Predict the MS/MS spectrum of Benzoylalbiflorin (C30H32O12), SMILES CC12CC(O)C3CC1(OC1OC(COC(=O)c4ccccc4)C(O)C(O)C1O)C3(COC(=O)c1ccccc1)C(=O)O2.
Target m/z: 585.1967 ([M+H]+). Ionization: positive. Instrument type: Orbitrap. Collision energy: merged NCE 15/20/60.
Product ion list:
tall [over 30%]: 105.0333 [C7H5O+],197.0807 [C10H13O4+],319.1175 [C17H19O6+]
medium [5 to 30%]: 81.0332 [C5H5O+],95.0489 [C6H7O+],105.0696 [C8H9+],121.0646 [C8H9O+],133.0646 [C9H9O+],151.0752 [C9H11O2+],249.0757 [C13H13O5+],267.0863 [C13H15O6+],301.1071 [C17H17O5+]
